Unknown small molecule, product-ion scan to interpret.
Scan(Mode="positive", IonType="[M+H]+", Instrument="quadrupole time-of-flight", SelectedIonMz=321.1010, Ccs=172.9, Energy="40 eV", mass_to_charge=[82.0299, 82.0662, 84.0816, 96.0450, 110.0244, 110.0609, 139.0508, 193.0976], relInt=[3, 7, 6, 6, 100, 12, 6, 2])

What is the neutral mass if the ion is [M+H]+? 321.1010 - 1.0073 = 320.0937 Da.
75 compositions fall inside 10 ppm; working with C16H17ClN2O3 (+3.0 ppm; RDBE 9).
Product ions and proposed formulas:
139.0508 C6H7N2O2+, loss of C10H11ClO
110.0609 C6H8NO+, loss of C10H10ClNO2
110.0244 C5H4NO2+, loss of C11H14ClNO
96.0450 C5H6NO+, loss of C11H12ClNO2
84.0816 C5H10N+, loss of C11H8ClNO3; tetrahydropyridinium (piperidine type)
82.0662 C5H8N+, loss of C11H10ClNO3
Bond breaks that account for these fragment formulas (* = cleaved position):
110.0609 *C(=O)N1CCC(*)CC1
110.0244 *C(=O)c1cc(C)on1
96.0450 *OC1CCN(*)CC1
84.0816 *C1CCN(*)CC1
The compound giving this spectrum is 4-(2-chlorophenoxy)-1-(5-methyl-1,2-oxazole-3-carbonyl)piperidine, C16H17ClN2O3, SMILES Cc1cc(C(=O)N2CCC(Oc3ccccc3Cl)CC2)no1.
